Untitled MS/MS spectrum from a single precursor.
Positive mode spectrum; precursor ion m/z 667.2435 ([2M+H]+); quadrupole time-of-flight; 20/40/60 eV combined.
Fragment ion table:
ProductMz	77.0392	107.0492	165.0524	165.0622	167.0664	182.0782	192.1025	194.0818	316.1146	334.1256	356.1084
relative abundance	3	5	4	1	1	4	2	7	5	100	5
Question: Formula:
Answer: C18H17F2NO3
Question: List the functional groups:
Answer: amide; alcohol; benzene ring; pyrrolidine; aryl fluoride
Question: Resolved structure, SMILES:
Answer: O=C(COc1ccccc1)N1CC(O)CC1c1ccc(F)c(F)c1
